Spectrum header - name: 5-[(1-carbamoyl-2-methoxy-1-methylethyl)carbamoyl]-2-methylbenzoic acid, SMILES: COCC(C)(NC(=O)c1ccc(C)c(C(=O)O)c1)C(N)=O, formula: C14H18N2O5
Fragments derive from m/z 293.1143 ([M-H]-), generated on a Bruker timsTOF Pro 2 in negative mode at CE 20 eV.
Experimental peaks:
Mz <- c(133.0660, 134.0618, 174.0926, 186.0793, 206.1196, 231.1137, 249.1245, 293.1149)
I <- c(110, 76, 739, 23, 26, 125, 999, 947)
CCS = 175.3
